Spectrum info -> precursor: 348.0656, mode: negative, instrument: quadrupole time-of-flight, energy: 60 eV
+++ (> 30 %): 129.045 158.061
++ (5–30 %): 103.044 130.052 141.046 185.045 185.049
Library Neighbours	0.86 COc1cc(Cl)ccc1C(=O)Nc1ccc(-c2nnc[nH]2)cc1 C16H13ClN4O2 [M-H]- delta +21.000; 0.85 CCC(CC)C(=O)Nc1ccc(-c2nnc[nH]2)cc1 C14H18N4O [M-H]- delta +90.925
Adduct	[M-H]-
Formula	C18H12ClN5O
Groups	amide, benzene ring, pyridine, aryl chloride
Smiles	O=C(Nc1ccc(-c2nnc[nH]2)cc1)c1ccc(Cl)c2cccnc12
